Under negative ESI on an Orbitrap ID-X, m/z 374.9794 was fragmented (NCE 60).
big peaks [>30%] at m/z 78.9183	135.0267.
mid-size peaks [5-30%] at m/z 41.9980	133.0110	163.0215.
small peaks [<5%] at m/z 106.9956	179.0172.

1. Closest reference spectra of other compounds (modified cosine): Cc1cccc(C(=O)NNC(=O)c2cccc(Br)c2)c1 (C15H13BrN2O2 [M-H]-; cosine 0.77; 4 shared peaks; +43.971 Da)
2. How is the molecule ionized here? [M-H]-
3. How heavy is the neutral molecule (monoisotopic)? 375.9881
4. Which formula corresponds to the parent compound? C16H13BrN2O2S
5. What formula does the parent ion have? C16H12BrN2O2S-
6. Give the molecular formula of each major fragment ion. 163.0215 C9H7OS-, 135.0267 C8H7S-, 133.0110 C8H5S-, 106.9956 C6H3S-, 78.9183 Br-, 41.9980 CNO-
7. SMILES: O=C(NCC(c1ccsc1)c1ccco1)c1cncc(Br)c1
